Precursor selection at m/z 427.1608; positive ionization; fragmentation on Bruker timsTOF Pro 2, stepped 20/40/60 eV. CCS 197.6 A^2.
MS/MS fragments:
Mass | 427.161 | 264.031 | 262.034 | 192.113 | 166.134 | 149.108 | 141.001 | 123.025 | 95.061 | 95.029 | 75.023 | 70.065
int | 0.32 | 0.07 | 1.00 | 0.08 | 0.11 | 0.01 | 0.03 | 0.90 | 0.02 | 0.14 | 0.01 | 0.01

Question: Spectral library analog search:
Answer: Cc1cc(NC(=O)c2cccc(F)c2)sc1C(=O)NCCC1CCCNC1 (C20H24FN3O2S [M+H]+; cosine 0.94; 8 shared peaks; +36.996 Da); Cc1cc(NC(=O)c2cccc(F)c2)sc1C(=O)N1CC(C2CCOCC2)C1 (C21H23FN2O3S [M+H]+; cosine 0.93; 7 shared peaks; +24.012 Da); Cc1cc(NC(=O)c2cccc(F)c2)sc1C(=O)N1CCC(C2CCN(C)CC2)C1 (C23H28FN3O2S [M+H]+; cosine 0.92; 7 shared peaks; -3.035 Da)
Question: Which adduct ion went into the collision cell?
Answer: [M+H]+
Question: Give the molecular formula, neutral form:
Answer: C22H23FN4O2S
Question: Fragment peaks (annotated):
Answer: 262.034 C13H9FNO2S+, 192.113 C10H14N3O+, 166.134 C9H16N3+, 123.025 C7H4FO+, 95.029 C6H4F+
Question: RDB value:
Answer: 13
Question: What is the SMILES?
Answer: Cc1cc(NC(=O)c2cccc(F)c2)sc1C(=O)N1CCCC(c2ccnn2C)C1
